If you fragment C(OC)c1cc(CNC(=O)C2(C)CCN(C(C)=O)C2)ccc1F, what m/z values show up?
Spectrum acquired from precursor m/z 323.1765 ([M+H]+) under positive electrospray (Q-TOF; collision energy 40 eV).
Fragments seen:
82.066 52 C5H8N+
84.082 42 C5H10N+
103.055 6
110.061 2
123.061 100 C8H8F+
126.092 12 C7H12NO+
139.056 2 C8H8FO+
153.072 8 C9H10FO+
204.119 3 C13H15FN+
220.114 4 C13H15FNO+
249.141 9 C14H18FN2O+
291.151 3 C16H20FN2O2+
